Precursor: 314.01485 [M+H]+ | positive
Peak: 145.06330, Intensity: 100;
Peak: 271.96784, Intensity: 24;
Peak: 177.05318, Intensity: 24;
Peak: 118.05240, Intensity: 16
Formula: C11H12IN3
Precursor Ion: C11H13IN3+
Fragments: 271.96784 C8H7IN3+; 145.06330 C8H7N3+
Groups: benzene ring; pyrimidine
Smiles: CC(C)Nc1ncnc2ccc(I)cc12
Name: 6-iodo-N-(propan-2-yl)quinazolin-4-amine
Instrument: Orbitrap ID-X
Collision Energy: NCE 60
